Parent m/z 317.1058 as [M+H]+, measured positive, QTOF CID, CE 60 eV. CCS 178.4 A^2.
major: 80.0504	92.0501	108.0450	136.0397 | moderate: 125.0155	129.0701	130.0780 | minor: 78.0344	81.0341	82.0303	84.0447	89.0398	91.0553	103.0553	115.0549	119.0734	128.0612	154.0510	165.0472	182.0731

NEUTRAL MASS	316.0979
PRECURSOR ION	C17H18ClN2O2+
FRAGMENTS	165.0472 C10H10Cl+; 136.0397 C7H6NO2+; 130.0780 C10H10+; 129.0701 C10H9+; 125.0155 C7H6Cl+; 108.0450 C6H6NO+; 92.0501 C6H6N+; 80.0504 C5H6N+
DIAGNOSTIC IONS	125.0155 = chlorobenzyl
FORMULA	C17H17ClN2O2
RDBE	10
GROUPS	amide; phenol; benzene ring; pyridine; pyrrolidine; aryl chloride
SMILES	C1C(c2cccc(Cl)c2)CCN1C(=O)c1cncc(C)c1O
